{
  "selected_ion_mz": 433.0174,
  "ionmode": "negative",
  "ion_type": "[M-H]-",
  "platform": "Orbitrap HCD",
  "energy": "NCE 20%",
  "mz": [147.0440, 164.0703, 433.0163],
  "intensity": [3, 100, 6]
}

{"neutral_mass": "434.0259", "formula": "C20H16Cl2N2O3S", "smiles": "c1ccccc1CC(NC(=O)Cc1csc(-c2c(Cl)cccc2Cl)n1)C(=O)O"}
